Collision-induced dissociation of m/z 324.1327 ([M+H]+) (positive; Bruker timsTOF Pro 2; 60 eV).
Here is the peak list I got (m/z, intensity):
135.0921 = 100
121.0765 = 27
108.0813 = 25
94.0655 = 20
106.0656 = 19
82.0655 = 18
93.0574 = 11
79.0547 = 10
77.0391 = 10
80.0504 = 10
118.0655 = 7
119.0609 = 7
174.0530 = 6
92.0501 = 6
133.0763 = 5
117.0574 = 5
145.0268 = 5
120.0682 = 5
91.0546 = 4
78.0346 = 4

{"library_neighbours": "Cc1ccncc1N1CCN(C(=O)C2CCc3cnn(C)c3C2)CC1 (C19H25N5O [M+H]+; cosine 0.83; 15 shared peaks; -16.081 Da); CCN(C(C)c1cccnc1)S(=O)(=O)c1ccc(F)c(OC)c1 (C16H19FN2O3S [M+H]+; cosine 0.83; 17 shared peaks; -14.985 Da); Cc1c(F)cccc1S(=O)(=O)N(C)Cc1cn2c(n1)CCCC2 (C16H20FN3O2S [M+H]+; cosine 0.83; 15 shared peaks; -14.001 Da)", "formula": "C16H16F3N3O", "groups": "amide; tertiary amine; benzene ring; trifluoromethyl", "smiles": "O=C(CN1CCn2cccc2C1)Nc1ccc(C(F)(F)F)cc1"}
